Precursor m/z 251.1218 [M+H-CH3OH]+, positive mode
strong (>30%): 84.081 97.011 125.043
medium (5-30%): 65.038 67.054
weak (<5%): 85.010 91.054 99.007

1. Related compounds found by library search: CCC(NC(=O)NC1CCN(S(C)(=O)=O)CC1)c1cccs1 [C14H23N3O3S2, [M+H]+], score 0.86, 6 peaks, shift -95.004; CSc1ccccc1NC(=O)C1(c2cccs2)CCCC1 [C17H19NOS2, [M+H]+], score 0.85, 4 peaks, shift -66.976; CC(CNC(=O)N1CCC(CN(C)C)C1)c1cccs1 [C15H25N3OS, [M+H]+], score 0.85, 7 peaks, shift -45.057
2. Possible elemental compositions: C14H22N2O2S (+1.9 ppm), C13H24ClFO3 (+3.3 ppm), C9H23ClN6S (+4.9 ppm); 21 CHNOPSFCl formulas within 10 ppm
3. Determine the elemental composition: C14H22N2O2S
4. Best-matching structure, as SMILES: COC1(CNC(=O)NCC(C)c2ccsc2)CCC1
5. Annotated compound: 3-[(1-methoxycyclobutyl)methyl]-1-[2-(thiophen-3-yl)propyl]urea
6. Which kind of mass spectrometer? Bruker timsTOF Pro 2
7. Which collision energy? 40 eV
8. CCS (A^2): 153.7
